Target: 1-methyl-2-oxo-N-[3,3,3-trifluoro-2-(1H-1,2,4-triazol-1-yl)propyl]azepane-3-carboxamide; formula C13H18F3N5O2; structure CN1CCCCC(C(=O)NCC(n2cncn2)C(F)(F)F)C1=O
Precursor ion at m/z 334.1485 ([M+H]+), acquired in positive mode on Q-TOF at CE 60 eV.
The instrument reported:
(67.054, 8) (69.070, 24) (70.065, 3) (72.044, 12) (79.054, 4) (82.065, 8) (84.081, 100) (86.096, 3) (95.050, 10) (98.097, 21)
(108.081, 8) (110.022, 7) (113.061, 5) (126.092, 18) (136.077, 4) (140.032, 5) (154.086, 7) (164.043, 4) (166.048, 6) (206.079, 6)
Ion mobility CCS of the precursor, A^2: 168.8
